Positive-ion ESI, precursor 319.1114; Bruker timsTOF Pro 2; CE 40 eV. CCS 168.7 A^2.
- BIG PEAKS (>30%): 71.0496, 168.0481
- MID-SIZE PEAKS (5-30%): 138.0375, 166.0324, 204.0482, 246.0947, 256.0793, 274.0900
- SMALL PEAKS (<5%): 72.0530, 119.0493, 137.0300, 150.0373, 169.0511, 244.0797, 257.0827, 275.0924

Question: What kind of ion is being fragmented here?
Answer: [M+H]+
Question: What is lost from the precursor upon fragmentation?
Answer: CH3NO (formamide (or NH3 + CO)) to 274.0900
Question: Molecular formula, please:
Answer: C16H18N2O3S
Question: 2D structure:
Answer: NC(=O)Cc1ccccc1OCc1csc(C2CCCO2)n1
